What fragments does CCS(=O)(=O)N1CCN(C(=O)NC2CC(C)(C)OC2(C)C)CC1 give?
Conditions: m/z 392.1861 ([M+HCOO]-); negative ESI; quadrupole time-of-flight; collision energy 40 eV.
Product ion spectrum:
85.0772 (rel. 16) "C4H9N2-", 108.0114 (rel. 5) "C2H6NO2S-", 149.0392 (rel. 24) "C4H9N2O2S-", 177.0702 (rel. 100) "C6H13N2O2S-"
